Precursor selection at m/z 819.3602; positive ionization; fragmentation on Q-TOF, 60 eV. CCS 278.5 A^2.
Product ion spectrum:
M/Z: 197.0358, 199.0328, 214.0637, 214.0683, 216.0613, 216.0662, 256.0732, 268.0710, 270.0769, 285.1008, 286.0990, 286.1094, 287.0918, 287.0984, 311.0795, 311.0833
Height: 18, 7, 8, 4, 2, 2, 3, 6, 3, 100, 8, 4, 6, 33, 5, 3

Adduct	[2M+H]+
Neutral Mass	409.1768
Formula	C20H28ClN3O4
Fragments	311.0795 C14H16ClN2O4+, 285.1008 C13H18ClN2O3+, 214.0637 C10H13ClNO2+
Smiles	O=C(CCNC(=O)NC1CCCCC1)NCCc1cc(Cl)c2c(c1)OCCO2
